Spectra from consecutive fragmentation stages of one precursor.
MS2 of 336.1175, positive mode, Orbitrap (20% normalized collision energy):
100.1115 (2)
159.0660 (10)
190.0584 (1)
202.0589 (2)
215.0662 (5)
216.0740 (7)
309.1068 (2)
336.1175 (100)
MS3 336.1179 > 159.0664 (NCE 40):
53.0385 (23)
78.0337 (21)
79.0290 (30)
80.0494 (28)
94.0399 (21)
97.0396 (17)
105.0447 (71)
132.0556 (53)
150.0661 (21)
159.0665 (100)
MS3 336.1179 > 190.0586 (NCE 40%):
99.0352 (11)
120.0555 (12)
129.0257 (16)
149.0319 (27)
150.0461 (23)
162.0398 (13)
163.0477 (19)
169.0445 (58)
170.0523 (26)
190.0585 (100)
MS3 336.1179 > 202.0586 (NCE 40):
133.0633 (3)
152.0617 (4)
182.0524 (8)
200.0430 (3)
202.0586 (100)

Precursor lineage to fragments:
C14H13F3N7+ -(C6H6F3N3)-> C8H7N4+
C14H13F3N7+ -(C7H6N4)-> C7H7F3N3+
C14H13F3N7+ -(C6H6N4)-> C8H7F3N3+
{"adduct": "[M+H]+", "formula": "C14H12F3N7", "smiles": "CN(c1nccc(C(F)(F)F)n1)C1CN(c2nccnc2C#N)C1"}
